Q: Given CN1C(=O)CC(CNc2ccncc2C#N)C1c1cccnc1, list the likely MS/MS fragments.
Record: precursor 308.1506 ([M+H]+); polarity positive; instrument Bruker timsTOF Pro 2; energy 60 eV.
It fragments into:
132.0563|1.00;118.0656|0.83;117.0580|0.76;105.0454|0.56;130.0658|0.43;120.0563|0.31;78.0339|0.29;80.0496|0.22;121.0766|0.18;104.0379|0.14;91.0543|0.11;103.0540|0.10
Collision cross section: 176.4
